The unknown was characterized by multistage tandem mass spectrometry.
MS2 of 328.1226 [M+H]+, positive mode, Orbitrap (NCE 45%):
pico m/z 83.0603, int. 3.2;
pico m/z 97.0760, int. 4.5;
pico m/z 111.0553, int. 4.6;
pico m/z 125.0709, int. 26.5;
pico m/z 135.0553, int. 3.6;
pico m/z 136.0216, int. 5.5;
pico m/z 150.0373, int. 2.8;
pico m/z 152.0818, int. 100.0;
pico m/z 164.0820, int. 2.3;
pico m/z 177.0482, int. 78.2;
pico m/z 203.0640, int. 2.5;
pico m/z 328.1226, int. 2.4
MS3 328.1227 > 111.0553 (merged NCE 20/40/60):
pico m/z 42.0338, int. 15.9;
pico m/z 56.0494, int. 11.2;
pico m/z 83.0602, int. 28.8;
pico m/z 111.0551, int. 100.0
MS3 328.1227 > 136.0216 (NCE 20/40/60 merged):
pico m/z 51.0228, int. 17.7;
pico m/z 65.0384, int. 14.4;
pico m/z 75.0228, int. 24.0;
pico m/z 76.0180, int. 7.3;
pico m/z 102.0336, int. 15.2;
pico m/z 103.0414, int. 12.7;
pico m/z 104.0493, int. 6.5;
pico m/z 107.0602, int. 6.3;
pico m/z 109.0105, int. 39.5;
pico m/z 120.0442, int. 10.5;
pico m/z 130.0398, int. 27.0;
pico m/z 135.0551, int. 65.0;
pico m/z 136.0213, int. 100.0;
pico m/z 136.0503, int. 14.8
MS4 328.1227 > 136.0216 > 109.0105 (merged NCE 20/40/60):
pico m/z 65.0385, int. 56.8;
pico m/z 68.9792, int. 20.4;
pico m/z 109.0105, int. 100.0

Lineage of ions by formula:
C16H18N5OS+ -(C11H11N3S)-> C5H7N2O+
C16H18N5OS+ -(C9H12N4O)-> C7H6NS+ -(CHN)-> C6H5S+
1. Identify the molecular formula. C16H17N5OS
2. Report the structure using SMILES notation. COc1nccnc1N1CCN(c2nsc3ccccc23)CC1
3. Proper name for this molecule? 3-[4-(3-methoxypyrazin-2-yl)piperazin-1-yl]-1,2-benzothiazole
